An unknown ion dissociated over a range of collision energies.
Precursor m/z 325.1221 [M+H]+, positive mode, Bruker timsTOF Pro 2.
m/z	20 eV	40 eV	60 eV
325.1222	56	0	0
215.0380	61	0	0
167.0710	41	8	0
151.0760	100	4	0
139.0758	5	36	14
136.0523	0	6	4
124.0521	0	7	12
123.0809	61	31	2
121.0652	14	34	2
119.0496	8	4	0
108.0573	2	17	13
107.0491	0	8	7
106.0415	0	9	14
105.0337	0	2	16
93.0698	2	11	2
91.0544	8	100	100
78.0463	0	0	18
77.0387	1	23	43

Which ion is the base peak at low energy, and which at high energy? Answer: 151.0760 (C9H11O2+) and 91.0544 (C7H7+), respectively.
Q: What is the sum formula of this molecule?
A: C15H20N2O4S
Q: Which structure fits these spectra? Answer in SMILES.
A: Cc1cc(OC)c(S(=O)(=O)n2ccnc2C(C)C)cc1OC
Q: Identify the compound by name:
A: 1-(2,5-dimethoxy-4-methylbenzenesulfonyl)-2-(propan-2-yl)-1H-imidazole
